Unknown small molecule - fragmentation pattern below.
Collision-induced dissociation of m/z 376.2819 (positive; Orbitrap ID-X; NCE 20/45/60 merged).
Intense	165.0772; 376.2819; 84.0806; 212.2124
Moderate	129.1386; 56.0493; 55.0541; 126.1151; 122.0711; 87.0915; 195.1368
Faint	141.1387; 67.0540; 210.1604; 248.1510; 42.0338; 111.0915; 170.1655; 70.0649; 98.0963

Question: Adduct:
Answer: [M+H]+
Question: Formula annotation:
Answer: C19H33N7O
Question: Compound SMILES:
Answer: CC(C)N1CCN(C2CCN(C(=O)NC3CCc4ncnn4C3)CC2)CC1
